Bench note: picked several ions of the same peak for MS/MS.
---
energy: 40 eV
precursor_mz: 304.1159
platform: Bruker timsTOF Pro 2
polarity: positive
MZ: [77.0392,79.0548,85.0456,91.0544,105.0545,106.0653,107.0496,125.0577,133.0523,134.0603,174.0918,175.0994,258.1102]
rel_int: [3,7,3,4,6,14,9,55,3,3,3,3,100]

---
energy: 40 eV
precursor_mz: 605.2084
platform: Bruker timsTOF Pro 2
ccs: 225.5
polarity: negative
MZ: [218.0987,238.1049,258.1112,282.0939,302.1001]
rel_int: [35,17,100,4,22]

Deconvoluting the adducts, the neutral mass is 303.1086 from 304.1159 as [M+H]+, 303.1078 from 605.2084 as [2M-H]-.
formula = C14H16F3NO3
fragments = from the [2M-H]- precursor, 258.1112 C13H15F3NO-; 238.1049 C13H14F2NO-; 218.0987 C13H13FNO-
smiles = CC(C)(CC(F)(F)F)C(=O)Nc1cccc(CC(=O)O)c1
